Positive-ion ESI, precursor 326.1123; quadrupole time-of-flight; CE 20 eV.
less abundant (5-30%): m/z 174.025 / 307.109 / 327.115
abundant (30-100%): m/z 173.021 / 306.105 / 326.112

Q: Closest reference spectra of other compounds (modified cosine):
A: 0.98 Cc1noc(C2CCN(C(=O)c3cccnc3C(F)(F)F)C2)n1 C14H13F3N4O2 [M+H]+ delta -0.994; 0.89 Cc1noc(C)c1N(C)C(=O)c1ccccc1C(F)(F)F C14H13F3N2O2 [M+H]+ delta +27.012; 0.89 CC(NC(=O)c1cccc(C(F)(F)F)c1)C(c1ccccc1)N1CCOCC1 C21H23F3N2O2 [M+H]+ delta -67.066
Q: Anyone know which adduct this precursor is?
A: [M+H]+
Q: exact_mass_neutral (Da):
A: 325.1038
Q: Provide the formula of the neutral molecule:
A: C15H14F3N3O2
Q: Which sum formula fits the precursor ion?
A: C15H15F3N3O2+
Q: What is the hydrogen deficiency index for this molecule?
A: 9
Q: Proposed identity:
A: 3-methyl-5-{1-[2-(trifluoromethyl)benzoyl]pyrrolidin-3-yl}-1,2,4-oxadiazole
Q: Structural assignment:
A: Cc1noc(C2CCN(C(=O)c3ccccc3C(F)(F)F)C2)n1
